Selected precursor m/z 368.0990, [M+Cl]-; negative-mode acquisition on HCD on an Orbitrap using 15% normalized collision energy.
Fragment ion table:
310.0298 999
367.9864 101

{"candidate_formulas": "C12H23N5O2S2 (+0.8 ppm), C14H18F3N3O3 (-1.3 ppm), C10H24ClN3O7 (-2.0 ppm), C17H17F2N3O2 (+2.1 ppm); 26 CHNOPSFCl formulas within 5 ppm", "formula": "C14H18F3N3O3", "rdbe": "6", "smiles": "CC(C(=O)NCC1CCOCC1)n1nc(C(F)(F)F)ccc1=O"}
